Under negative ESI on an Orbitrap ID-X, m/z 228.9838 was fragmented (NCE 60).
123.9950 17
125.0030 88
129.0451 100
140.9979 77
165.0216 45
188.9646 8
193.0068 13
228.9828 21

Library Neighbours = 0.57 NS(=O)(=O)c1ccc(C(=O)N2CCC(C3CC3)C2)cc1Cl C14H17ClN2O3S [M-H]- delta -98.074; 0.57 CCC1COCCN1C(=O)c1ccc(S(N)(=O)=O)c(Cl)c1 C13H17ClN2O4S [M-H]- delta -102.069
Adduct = [M-H]-
Formula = C8H7ClN2O2S
Fragments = 193.0068 C8H5N2O2S-; 188.9646 C6H4ClNO2S-; 165.0216 C8H6ClN2-; 129.0451 C8H5N2-; 125.0030 C6H4ClN-; 123.9950 C6H3ClN-
Class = Organoheterocyclic compounds > Thiadiazines > Benzothiadiazines
Name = diazoxide
Smiles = CC1=NS(=O)(=O)c2cc(Cl)ccc2N1
